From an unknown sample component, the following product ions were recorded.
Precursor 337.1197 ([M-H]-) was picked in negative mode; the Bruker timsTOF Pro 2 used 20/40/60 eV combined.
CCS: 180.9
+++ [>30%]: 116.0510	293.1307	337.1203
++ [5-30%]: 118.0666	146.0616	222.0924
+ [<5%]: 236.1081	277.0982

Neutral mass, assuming [M-H]-: 337.1197 + 1.0073 = 338.1270 Da.
Candidates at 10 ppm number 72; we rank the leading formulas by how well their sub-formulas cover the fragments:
C19H18N2O4 +0.9 ppm, 100%
C9H16F2N8O4 +2.1 ppm, 100%
C10H20FN6O4P +0.6 ppm, 99%
Parsimony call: C19H18N2O4 (+0.9 ppm, RDBE 12) beats C9H16F2N8O4, which covers the fragments equally but needs more heteroatom kinds.
Top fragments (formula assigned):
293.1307 C18H17N2O2-, loss of carbon dioxide (CO2)
222.0924 C15H12NO-, loss of C4H5NO3
146.0616 C9H8NO-, loss of C10H9NO3
118.0666 C8H8N-, loss of C11H9NO4
116.0510 C8H6N-, loss of C11H11NO4
Substructures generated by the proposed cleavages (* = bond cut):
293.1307 *c1ccc2c(c1)CCN2C(=O)c1ccc(CNC(C)=O)cc1
222.0924 *c1ccc(C(=O)N2CCc3cc(*)ccc32)cc1
146.0616 *c1ccc(CNC(C)=O)cc1
118.0666 *c1ccc2c(c1)CCN2*
Hence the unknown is CC(=O)NCc1ccc(C(=O)N2CCc3cc(C(=O)O)ccc32)cc1, corresponding to C19H18N2O4.
